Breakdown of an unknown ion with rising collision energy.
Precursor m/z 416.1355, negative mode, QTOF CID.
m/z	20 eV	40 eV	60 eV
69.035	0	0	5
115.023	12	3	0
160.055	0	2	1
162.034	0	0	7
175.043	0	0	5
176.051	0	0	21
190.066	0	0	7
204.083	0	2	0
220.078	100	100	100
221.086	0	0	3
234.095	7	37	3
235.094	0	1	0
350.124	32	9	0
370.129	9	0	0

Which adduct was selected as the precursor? [M+HCOO]-. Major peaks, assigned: 220.078 C12H11FNO2-, 176.051 C10H7FNO-, 115.023 C5H7OS-. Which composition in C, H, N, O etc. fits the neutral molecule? C18H23F2NO3S. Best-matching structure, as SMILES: O=C(NCC1(O)CCSCC1)C1(c2ccc(F)cc2F)CCOCC1.
